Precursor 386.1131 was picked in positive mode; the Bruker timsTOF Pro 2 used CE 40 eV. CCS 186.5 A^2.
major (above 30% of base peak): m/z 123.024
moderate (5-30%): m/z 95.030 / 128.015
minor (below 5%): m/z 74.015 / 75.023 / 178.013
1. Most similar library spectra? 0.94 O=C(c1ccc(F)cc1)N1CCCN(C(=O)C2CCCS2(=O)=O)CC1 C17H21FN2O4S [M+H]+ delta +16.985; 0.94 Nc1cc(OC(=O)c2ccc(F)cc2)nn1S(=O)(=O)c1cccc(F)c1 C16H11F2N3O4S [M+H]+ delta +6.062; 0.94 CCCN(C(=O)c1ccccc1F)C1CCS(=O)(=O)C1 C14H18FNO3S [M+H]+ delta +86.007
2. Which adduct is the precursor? [M+H]+
3. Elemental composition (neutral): C17H15F4N3O3
4. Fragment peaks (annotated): 123.024 C7H4FO+, 95.030 C6H4F+
5. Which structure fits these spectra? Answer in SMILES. Cc1noc(C(F)(F)F)c1C(=O)N1CCN(C(=O)c2ccc(F)cc2)CC1
